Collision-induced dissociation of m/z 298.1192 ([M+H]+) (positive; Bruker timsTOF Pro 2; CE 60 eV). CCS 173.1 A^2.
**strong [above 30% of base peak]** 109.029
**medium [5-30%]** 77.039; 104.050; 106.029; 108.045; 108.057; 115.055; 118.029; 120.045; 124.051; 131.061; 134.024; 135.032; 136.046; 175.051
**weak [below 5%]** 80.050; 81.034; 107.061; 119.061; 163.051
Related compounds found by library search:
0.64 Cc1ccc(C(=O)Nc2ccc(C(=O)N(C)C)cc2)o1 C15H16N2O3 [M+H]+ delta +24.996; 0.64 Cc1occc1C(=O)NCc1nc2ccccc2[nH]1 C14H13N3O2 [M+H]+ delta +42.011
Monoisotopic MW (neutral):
297.1113
Identify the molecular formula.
C16H15N3O3
Structure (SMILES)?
Cn1cc(NC(=O)c2occc2COc2ccccc2)cn1
